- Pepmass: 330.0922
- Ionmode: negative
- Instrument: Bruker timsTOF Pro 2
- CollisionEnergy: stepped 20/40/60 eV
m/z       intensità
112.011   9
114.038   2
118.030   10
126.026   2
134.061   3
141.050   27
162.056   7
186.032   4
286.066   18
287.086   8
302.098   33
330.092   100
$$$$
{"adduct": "[M-H]-", "formula": "C16H17N3O3S", "smiles": "CCc1nc(NC(=O)c2cccc3c2OC(C)C(=O)N3)sc1C"}
